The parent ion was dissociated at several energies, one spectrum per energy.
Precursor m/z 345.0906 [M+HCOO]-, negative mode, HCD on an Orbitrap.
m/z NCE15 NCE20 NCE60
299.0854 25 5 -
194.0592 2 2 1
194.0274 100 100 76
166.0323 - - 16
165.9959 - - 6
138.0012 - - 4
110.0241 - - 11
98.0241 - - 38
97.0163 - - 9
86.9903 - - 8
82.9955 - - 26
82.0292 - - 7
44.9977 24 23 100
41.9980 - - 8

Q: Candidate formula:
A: C16H16N2O2S
Q: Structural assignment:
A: O=C(NCc1cccs1)C1CC(=O)N(c2ccccc2)C1
